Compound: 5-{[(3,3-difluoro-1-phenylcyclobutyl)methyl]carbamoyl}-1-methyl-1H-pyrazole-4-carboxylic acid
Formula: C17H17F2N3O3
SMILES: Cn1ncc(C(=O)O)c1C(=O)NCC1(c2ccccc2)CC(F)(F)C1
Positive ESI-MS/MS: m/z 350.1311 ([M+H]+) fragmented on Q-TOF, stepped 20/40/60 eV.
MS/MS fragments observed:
LARGE: m/z 141.070 [C11H9+] 146.053 161.076 [C11H10F+] 292.108 [C17H14N3O2+] 332.121 [C17H16F2N3O2+] 350.131 [C17H18F2N3O3+]
MEDIUM: m/z 109.041 115.055 [C9H7+] 117.070 [C9H9+] 127.051 134.035 [C6H4N3O+] 155.026 181.083 [C11H11F2+] 184.076 [C12H10NO+] 274.098 312.114 [C17H15FN3O2+]
